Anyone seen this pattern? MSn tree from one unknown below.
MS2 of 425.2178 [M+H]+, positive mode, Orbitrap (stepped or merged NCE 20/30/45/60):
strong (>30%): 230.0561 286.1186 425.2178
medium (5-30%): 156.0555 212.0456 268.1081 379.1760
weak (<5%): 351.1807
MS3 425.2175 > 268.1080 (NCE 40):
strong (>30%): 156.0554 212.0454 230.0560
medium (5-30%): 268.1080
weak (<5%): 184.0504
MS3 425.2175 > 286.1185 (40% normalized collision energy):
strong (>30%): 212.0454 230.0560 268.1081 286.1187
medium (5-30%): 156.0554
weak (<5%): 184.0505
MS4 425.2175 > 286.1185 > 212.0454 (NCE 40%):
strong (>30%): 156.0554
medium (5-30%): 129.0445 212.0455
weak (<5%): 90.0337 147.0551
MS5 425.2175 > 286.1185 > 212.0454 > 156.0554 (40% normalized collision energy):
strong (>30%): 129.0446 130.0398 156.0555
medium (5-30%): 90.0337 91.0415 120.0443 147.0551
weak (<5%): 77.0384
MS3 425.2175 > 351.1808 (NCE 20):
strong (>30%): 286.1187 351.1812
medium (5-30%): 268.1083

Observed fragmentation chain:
C23H29N4O4+ -(C8H15NO2)-> C15H14N3O2+
C23H29N4O4+ -(C3H6O2)-> C20H23N4O2+
Formula: C23H28N4O4. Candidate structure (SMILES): CCOC(=O)C1CCCN(C(=O)c2cc3c(=O)n(CC(C)C)c4ccccc4n3n2)C1. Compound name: ETHYL 1-[5-(2-METHYLPROPYL)-4-OXO-4H,5H-PYRAZOLO[1,5-A]QUINOXALINE-2-CARBONYL]PIPERIDINE-3-CARBOXYLATE.
